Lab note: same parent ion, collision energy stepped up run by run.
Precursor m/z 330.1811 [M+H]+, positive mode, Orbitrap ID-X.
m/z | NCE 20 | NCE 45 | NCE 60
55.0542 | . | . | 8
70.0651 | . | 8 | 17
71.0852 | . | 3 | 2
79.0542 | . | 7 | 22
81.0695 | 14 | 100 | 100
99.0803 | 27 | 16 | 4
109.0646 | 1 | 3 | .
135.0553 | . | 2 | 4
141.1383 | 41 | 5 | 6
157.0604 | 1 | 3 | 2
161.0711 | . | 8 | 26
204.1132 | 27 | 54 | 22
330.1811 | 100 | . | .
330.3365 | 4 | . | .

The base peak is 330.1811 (C18H24N3O3+) when the collision energy is low and 81.0695 (C6H9+) when it is high.
1. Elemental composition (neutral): C18H23N3O3
2. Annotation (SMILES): CC1(C)CCC(C(=O)N2CCN(c3nc4ccccc4o3)CC2)O1
